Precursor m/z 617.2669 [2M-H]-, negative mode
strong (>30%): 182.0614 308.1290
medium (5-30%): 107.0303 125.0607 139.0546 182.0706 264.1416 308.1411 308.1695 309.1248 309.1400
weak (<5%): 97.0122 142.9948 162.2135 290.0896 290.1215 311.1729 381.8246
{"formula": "C16H20FNO4", "fragments": "125.0607 C7H9O2-; 107.0303 C7H4F-", "rdbe": "7", "groups": "carboxylic acid, amide, methoxy, benzene ring, aryl fluoride", "smiles": "COCc1cc(C(=O)NC2CCC(C(=O)O)CC2)ccc1F", "instrument": "Bruker timsTOF Pro 2", "collision_energy": "60 eV", "ccs": "261.6"}
